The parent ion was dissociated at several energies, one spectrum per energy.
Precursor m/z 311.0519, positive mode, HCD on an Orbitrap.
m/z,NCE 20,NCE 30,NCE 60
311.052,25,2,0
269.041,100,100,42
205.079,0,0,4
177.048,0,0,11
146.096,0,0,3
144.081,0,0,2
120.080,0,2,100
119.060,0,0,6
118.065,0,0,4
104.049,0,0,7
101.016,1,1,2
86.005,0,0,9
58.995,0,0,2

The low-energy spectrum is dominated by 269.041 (C11H13N2O2S2+), the high-energy spectrum by 120.080 (C8H10N+).
- What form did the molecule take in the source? [M+H]+
- Assign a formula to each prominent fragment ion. 269.041 C11H13N2O2S2+; 177.048 C9H9N2S+; 120.080 C8H10N+
- Elemental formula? C13H14N2O3S2
- Suggested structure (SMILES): CC(=O)N=C1SC2CS(=O)(=O)CC2N1c1ccccc1
